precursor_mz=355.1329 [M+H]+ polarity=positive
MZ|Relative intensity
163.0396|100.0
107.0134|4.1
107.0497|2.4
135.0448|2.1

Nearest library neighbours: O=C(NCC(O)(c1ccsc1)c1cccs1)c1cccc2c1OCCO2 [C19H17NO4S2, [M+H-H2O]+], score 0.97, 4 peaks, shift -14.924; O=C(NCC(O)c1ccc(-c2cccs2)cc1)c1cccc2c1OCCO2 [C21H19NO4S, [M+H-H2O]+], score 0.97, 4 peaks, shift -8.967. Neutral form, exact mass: 354.1249. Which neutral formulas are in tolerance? C22H20F2S (+0.7 ppm), C17H18N6OS (-1.9 ppm), C16H22N2O5S (+1.9 ppm), C11H20F2N6O3S (-8.3 ppm); 89 CHNOPSFCl formulas within 10 ppm. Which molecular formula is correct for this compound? C16H22N2O5S. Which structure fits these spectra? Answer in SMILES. CS(=O)(=O)NC1CCCC1CNC(=O)c1cccc2c1OCCO2. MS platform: Bruker timsTOF Pro 2. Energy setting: 40 eV. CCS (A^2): 179.6.
